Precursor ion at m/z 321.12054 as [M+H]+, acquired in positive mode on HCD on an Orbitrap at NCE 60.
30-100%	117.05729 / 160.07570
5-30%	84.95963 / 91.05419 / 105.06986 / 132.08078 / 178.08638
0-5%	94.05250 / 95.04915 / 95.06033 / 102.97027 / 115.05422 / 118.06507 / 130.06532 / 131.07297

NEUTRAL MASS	320.1136
PRECURSOR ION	C17H16F3N2O+
FRAGMENTS	160.07570 C10H10NO+, 132.08078 C9H10N+, 117.05729 C8H7N+
FORMULA	C17H15F3N2O
RDBE	10
GROUPS	lactam; aniline nitrogen; benzene ring; trifluoromethyl
SMILES	CC1(C)Nc2ccccc2C(=O)N1c1cccc(C(F)(F)F)c1
